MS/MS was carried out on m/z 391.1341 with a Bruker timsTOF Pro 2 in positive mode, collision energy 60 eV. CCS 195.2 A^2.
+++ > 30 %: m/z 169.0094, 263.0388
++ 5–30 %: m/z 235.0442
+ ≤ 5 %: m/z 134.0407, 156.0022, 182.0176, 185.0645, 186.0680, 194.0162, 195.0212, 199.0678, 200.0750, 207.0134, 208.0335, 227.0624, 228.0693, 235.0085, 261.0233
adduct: [M+H]+
formula: C19H20ClFN4O2
smiles: CNC(=O)C1CCCN1C(=O)c1nn(-c2ccc(Cl)cc2F)c2c1CCC2
